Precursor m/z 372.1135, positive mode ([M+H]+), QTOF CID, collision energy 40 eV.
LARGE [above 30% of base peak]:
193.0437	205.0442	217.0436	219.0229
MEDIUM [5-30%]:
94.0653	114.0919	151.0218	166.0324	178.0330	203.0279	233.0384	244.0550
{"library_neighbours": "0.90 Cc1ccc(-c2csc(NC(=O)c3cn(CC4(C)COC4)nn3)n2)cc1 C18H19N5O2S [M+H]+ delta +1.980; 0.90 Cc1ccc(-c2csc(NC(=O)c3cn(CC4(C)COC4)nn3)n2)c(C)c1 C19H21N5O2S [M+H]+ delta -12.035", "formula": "C17H17N5O3S", "precursor_ion": "C17H18N5O3S+", "groups": "amide; phenol; benzene ring; thiazole", "smiles": "CC1(Cn2cc(C(=O)Nc3nc(-c4cccc(O)c4)cs3)nn2)COC1", "name": "N-[4-(3-hydroxyphenyl)-1,3-thiazol-2-yl]-1-[(3-methyloxetan-3-yl)methyl]-1H-1,2,3-triazole-4-carboxamide"}
